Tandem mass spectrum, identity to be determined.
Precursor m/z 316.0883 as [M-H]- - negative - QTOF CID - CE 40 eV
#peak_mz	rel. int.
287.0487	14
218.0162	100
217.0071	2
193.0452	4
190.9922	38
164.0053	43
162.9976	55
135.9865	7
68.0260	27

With [M-H]- as the ion type, we get M = 316.0883 + 1.0073 = 317.0956.
Accurate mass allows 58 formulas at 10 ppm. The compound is C14H15N5O2S (+2.9 ppm, 10 rings plus double bonds).
Observed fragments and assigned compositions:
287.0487 C12H9N5O2S-, loss of C2H5
193.0452 C9H9N2OS-, loss of C5H5N3O
190.9922 C8H3N2O2S-, loss of C6H11N3
162.9976 C7H3N2OS-, loss of C7H11N3O
68.0260 C2H2N3-, loss of C12H12N2O2S
Confirmed: CCOc1ccc2nc(NC(=O)CCn3cncn3)sc2c1 (C14H15N5O2S).
